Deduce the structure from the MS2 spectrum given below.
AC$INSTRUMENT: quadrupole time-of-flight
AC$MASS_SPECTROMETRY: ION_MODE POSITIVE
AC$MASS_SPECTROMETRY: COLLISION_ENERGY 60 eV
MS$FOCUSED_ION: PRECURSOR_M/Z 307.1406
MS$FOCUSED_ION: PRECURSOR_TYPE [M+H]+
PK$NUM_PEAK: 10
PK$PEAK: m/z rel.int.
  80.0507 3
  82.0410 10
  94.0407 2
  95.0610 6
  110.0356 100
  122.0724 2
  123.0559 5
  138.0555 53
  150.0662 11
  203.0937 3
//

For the [M+H]+ case the neutral comes to 307.1406 - 1.0073 = 306.1333 Da.
Of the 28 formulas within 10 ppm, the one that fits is C14H18N4O4 (+1.7 ppm, RDBE 8).
Fragment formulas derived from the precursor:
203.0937 C10H11N4O+, loss of C4H8O3
150.0662 C7H8N3O+, loss of C7H11NO3
138.0555 C7H8NO2+, loss of C7H11N3O2
123.0559 C6H7N2O+, loss of C8H12N2O3
110.0356 C4H4N3O+, loss of C10H15NO3
95.0610 C5H7N2+, loss of C9H12N2O4
82.0410 C3H4N3+, loss of C11H15NO4
Possible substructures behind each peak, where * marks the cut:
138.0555 *C(=O)c1cc(C(C)C)on1
110.0356 *C(=O)Nc1cnn(*)c1
82.0410 *Nc1cnn(*)c1
The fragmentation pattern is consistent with CC(C)c1cc(C(=O)Nc2cnn(C(C)(C)C(=O)O)c2)no1, formula C14H18N4O4.
